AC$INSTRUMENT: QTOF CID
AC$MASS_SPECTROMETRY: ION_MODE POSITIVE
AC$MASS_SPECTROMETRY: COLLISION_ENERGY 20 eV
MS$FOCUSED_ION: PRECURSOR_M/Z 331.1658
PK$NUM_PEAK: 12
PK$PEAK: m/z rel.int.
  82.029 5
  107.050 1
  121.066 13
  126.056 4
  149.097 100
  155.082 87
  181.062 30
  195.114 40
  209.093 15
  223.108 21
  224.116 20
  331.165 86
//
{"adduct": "[M+H]+", "formula": "C18H22N2O4", "fragments": "224.116 C11H16N2O3+; 223.108 C11H15N2O3+; 209.093 C10H13N2O3+; 195.114 C10H15N2O2+; 181.062 C8H9N2O3+; 155.082 C7H11N2O2+; 149.097 C10H13O+; 121.066 C8H9O+", "smiles": "CCC(Oc1cccc(C)c1)C(=O)N1CC(c2cc(CO)on2)C1"}
